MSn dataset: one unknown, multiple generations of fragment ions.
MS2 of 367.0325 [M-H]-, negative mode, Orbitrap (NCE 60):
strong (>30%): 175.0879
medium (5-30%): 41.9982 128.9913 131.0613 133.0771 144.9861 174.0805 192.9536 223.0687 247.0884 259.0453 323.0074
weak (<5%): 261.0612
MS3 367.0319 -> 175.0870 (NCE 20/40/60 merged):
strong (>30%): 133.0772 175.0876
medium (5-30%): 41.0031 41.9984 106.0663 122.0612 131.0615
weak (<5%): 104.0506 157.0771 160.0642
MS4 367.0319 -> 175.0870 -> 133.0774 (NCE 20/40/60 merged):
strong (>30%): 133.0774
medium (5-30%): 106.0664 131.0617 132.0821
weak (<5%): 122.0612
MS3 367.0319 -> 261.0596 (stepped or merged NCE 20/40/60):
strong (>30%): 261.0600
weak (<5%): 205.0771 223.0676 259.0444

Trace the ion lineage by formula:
C16H13ClFN2O3S- -(C6H2ClFO2S)-> C10H11N2O- -(C2H2O)-> C8H9N2-
What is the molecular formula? C16H14ClFN2O3S. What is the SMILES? CC(=O)N1Cc2ccc(NS(=O)(=O)c3cc(F)cc(Cl)c3)cc2C1.
